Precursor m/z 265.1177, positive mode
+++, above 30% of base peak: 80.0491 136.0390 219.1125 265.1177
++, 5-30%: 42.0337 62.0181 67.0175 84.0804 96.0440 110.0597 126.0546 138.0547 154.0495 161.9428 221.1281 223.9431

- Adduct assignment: [M+H]+
- Which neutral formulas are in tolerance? C8H17ClN6O2 (+1.0 ppm), C13H16N2O4 (-2.2 ppm), C13H22ClFS (-4.0 ppm), C13H19ClF2O (+4.4 ppm); 8 CHNOPSFCl formulas within 5 ppm
- So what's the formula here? C13H16N2O4
- What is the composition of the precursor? C13H17N2O4+
- Which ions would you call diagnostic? 84.0804 = tetrahydropyridinium (piperidine type)
- Functional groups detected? carboxylic acid; amide; pyridine; piperidine
- Write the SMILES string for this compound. Cn1ccc(C(=O)N2CCCCC2C(=O)O)cc1=O
- MS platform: Orbitrap ID-X
- CE: stepped or merged NCE 20/30/60
